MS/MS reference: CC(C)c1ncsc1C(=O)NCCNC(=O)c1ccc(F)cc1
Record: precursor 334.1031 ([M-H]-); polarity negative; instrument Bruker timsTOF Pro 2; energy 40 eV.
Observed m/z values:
[mz 126.0385 intensity 13 = C6H8NS-, mz 99.0271 intensity 100, mz 84.0038 intensity 8]
CCS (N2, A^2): 178.4
